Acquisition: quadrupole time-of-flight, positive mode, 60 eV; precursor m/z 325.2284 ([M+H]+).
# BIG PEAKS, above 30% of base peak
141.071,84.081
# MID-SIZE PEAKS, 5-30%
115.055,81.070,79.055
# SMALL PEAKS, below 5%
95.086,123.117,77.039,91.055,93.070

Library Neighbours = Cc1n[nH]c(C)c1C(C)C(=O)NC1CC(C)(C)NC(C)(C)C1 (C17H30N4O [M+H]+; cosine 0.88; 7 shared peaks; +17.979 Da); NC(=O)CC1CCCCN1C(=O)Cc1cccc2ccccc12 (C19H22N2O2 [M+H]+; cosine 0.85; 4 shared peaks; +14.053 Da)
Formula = C21H28N2O
Fragments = 141.071 C11H9+, 123.117 C9H15+, 95.086 C7H11+, 84.081 C5H10N+, 81.070 C6H9+, 79.055 C6H7+
Rdbe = 9
Groups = amide; secondary amine; benzene ring; piperidine
Smiles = CC1(C)CC(NC(=O)Cc2cccc3ccccc23)CC(C)(C)N1
Name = 2-(naphthalen-1-yl)-N-(2,2,6,6-tetramethylpiperidin-4-yl)acetamide
